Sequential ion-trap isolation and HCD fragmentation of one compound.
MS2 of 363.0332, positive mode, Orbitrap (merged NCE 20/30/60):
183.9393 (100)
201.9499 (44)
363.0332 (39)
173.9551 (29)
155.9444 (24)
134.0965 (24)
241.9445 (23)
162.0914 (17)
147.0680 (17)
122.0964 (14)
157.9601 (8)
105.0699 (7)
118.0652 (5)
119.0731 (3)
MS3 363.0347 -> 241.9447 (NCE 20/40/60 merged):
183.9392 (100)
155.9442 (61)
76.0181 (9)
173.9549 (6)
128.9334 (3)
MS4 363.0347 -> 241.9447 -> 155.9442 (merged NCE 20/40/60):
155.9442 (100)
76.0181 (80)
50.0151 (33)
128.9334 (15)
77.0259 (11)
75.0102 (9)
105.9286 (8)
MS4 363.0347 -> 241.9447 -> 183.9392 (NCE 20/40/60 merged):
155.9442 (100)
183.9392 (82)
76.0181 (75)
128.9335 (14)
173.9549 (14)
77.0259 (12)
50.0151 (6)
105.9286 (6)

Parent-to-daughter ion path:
C16H16BrN2O3+ -(C8H11N)-> C8H5BrNO3+ -(C3H2O3)-> C5H3BrN+
C16H16BrN2O3+ -(C8H11N)-> C8H5BrNO3+ -(C2H2O2)-> C6H3BrNO+
Adduct	[M+H]+
Formula	C16H15BrN2O3
Smiles	Cc1cccc(N(C)C(=O)COC(=O)c2cncc(Br)c2)c1
